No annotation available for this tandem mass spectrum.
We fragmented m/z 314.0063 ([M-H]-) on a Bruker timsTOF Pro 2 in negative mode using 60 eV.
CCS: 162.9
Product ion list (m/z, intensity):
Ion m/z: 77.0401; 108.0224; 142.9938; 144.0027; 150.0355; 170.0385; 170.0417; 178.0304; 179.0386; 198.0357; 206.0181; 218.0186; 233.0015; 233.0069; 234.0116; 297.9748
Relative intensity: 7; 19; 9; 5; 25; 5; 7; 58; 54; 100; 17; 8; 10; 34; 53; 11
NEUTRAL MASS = 315.0132
FORMULA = C13H11ClFNO3S
RDBE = 8
GROUPS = methoxy; aniline nitrogen; sulfonamide; benzene ring; aryl fluoride; aryl chloride
SMILES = c1ccc(OC)c(S(=O)(=O)Nc2ccc(F)c(Cl)c2)c1
